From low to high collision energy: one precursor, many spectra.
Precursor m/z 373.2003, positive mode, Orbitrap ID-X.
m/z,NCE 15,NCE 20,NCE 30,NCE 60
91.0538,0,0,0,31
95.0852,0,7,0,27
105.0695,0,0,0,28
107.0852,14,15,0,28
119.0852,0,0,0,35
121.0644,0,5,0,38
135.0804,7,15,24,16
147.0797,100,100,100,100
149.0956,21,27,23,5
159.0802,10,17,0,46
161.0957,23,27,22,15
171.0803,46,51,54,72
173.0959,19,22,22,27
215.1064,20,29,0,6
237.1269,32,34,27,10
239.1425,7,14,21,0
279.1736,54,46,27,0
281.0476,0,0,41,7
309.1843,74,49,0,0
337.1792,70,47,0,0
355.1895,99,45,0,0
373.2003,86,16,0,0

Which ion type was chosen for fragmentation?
[M+H]+
Major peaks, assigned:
355.1895 C22H27O4+; 337.1792 C22H25O3+; 309.1843 C21H25O2+; 279.1736 C20H23O+; 239.1425 C17H19O+; 237.1269 C17H17O+; 215.1064 C14H15O2+; 173.0959 C12H13O+
Q: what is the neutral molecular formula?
C22H28O5
What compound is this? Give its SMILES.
CC1CC2C3CCC4=CC(=O)C=CC4(C)C3C(=O)CC2(C)C1(O)C(=O)CO
Name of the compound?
meprednisone
